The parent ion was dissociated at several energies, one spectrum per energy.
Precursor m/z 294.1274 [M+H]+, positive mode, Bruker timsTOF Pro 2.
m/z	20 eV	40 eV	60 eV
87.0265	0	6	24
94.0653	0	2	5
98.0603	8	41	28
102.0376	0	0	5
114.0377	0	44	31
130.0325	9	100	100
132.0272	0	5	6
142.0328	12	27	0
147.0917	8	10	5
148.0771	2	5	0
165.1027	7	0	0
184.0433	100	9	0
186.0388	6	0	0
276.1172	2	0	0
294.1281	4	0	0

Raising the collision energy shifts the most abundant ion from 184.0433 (C8H10NO2S+) to 130.0325 (C5H8NOS+).
Question: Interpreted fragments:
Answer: 184.0433 C8H10NO2S+, 142.0328 C6H8NOS+, 130.0325 C5H8NOS+, 114.0377 C5H8NS+, 98.0603 C5H8NO+
Question: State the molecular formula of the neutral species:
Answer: C14H19N3O2S
Question: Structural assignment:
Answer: Cc1sc(=O)n(CCC(=O)NCCn2cccc2)c1C
